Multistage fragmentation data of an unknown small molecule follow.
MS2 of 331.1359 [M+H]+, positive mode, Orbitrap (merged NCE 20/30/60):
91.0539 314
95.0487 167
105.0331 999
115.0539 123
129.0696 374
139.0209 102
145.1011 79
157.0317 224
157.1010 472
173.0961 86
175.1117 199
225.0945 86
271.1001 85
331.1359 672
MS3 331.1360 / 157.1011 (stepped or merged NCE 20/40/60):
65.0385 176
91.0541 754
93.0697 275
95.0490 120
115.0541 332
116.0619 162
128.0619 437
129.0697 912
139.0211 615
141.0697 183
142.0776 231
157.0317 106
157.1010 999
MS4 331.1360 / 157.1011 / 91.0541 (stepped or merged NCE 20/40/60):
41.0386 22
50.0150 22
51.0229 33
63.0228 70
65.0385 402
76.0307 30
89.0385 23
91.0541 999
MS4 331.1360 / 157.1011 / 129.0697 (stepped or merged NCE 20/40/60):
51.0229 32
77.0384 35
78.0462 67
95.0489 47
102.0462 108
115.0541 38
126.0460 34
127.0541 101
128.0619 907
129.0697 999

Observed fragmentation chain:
C19H23O3S+, minus C7H10O3S gives C12H13+, minus C5H6 gives C7H7+
C19H23O3S+, minus C7H10O3S gives C12H13+, minus C2H4 gives C10H9+
{"formula": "C19H22O3S", "smiles": "Cc1ccc(S(=O)(=O)CCCCCC(=O)c2ccccc2)cc1"}
